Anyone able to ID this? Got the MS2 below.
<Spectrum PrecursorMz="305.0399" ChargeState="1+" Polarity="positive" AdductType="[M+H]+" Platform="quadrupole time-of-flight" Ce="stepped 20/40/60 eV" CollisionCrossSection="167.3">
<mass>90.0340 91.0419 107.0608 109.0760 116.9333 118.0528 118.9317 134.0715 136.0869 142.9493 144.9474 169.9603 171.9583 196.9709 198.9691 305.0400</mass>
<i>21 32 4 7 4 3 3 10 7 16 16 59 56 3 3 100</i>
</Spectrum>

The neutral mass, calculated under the [M+H]+ assumption, is 305.0399 - 1.0073 = 304.0326 Da.
Allowing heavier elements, C13H13BrN4 fits at +0.9 ppm (RDBE 9).
Fragment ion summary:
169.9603 C6H5BrN+, loss of C7H9N3
136.0869 C7H10N3+, loss of C6H4BrN
134.0715 C7H8N3+, loss of C6H6BrN
109.0760 C6H9N2+, loss of C7H5BrN2
107.0608 C6H7N2+, loss of C7H7BrN2
91.0419 C6H5N+, loss of C7H9BrN3
90.0340 C6H4N+, loss of C7H10BrN3
Matched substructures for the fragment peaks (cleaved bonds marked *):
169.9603 *Cc1cncc(Br)c1
136.0869 *Nc1ncnc2c1CCC2
134.0715 *Nc1ncnc2c1CCC2
109.0760 *NCc1cncc(*)c1
Solution: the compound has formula C13H13BrN4 and SMILES Brc1cncc(CNc2ncnc3c2CCC3)c1.
